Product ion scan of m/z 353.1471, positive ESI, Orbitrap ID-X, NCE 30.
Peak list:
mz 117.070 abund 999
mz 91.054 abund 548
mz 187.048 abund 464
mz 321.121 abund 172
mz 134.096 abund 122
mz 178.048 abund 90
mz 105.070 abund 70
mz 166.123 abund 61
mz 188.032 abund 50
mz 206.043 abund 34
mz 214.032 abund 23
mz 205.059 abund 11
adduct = [M+H]+
formula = C18H19F3N2O2
smiles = COCC(Cc1ccccc1)NC(=O)Cc1cccc(C(F)(F)F)n1
